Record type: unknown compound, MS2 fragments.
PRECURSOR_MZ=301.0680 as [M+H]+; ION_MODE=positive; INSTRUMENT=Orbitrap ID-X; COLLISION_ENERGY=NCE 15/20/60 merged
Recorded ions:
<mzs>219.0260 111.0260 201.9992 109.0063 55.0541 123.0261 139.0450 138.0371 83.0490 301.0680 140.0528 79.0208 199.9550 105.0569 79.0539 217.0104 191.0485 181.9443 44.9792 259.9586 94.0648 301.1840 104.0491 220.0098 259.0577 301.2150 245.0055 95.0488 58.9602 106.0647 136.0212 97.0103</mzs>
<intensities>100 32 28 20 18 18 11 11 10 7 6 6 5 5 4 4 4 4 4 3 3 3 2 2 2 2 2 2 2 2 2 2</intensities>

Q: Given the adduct [M+H]+, what is the neutral mass? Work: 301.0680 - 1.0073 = 300.0607 Da.
Formula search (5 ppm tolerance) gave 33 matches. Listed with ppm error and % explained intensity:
C10H10F2N6OS +0.8 ppm, 89%
C12H16N2O3S2 +1.6 ppm, 96%
C8H15F2N4O2PS -4.7 ppm, 94%
Final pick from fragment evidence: C12H16N2O3S2, at +1.6 ppm, RDBE 6.
Working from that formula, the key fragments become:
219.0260 C7H11N2O2S2+, loss of C5H6O
201.9992 C7H8NO2S2+, loss of C5H9NO
111.0260 C6H7S+, loss of C6H10N2O3S
109.0063 CH5N2O2S+, loss of C11H12OS
55.0541 C4H7+, loss of C8H10N2O3S2
Structure: C1Cc2sccc2CN1S(=O)(=O)NC(=O)CC1CC1 (C12H16N2O3S2).
